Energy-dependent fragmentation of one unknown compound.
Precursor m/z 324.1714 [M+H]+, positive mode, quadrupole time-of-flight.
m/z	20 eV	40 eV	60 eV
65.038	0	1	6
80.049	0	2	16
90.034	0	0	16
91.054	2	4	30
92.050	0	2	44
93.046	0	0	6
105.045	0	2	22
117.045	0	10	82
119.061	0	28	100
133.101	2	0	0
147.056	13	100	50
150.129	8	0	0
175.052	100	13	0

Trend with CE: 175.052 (C9H7N2O2+) dominant early, 119.061 (C7H7N2+) dominant late.
fragments: 175.052 C9H7N2O2+; 147.056 C8H7N2O+; 119.061 C7H7N2+; 117.045 C7H5N2+; 105.045 C6H5N2+; 92.050 C6H6N+; 90.034 C6H4N+; 80.049 C5H6N+
formula: C19H21N3O2
smiles: Cc1ccn(CC(=O)NCC(C)(C)c2ccccc2)c(=O)c1C#N
